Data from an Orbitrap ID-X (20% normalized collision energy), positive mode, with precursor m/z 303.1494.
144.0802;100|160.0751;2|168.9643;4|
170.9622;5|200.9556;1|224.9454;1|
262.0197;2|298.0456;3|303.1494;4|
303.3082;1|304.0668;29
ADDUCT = [M+H-H2O]+
CANDIDATE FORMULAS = C20H20N2O2 (+0.7 ppm), C10H18F2N8O2 (+1.9 ppm), C15H23F3N2S (-2.2 ppm), C9H23ClF2N6O2 (-3.8 ppm); 18 CHNOPSFCl formulas within 5 ppm
FORMULA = C20H20N2O2
SMILES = O=C(CCC(=O)c1ccccc1)NCCc1c[nH]c2ccccc12
